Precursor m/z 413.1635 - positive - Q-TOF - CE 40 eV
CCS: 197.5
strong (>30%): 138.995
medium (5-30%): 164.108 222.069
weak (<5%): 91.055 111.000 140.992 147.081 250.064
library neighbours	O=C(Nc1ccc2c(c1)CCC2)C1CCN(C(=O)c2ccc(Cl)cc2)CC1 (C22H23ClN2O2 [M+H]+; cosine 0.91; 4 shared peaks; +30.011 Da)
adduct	[M+H]+
formula	C23H25ClN2O3
smiles	COc1cccc(C2(NC(=O)C3CCCN(C(=O)c4ccc(Cl)cc4)C3)CC2)c1
